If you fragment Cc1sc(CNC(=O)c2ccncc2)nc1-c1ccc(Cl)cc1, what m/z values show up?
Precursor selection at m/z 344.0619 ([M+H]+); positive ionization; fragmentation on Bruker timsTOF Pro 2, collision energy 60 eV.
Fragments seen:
186.038/0.16 C11H8NS+|181.996/1.00|180.988/0.40|160.034/0.04|149.017/0.11|147.027/0.46|146.019/0.04|138.024/0.23|135.055/0.06 C7H7N2O+|105.045/0.08 C6H5N2+|103.055/0.05|79.041/0.20 C5H5N+|78.034/0.08 C5H4N+
